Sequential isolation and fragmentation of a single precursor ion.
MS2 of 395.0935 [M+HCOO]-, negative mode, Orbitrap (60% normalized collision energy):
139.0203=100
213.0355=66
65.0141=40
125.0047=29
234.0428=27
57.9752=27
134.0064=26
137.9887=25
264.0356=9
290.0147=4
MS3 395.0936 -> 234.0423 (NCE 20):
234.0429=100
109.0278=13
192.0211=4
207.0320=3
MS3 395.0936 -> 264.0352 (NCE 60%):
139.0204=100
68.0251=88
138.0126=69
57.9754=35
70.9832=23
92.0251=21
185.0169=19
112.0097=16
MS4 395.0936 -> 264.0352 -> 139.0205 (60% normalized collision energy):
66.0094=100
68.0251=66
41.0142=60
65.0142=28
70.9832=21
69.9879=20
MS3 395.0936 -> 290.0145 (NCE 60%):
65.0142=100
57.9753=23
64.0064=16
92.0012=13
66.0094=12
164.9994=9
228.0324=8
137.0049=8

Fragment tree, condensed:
C17H20ClN4O3S- -(C5H9NO3)-> C12H11ClN3S- -(C7H6Cl)-> C5H5N3S-
C17H20ClN4O3S- -(C4H11NO2)-> C13H9ClN3OS-
FORMULA: C16H19ClN4OS
SMILES: CCCNC(=O)CSc1cc(NCc2ccc(Cl)cc2)ncn1
